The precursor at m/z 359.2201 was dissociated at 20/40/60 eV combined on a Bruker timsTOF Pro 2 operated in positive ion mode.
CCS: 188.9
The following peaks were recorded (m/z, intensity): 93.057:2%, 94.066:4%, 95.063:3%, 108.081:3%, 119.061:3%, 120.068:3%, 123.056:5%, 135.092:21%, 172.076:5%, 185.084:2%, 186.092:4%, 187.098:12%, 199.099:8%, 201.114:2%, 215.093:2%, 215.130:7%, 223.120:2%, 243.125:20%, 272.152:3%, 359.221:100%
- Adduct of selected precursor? [M+H]+
- Elemental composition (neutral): C18H26N6O2
- Please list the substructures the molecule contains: amide; alcohol; tertiary amine; pyrrolidine; pyrazole
- In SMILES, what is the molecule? Cn1cc(CN2CCC(O)C2)c(C(=O)NCc2c(C3CC3)cnn2C)n1
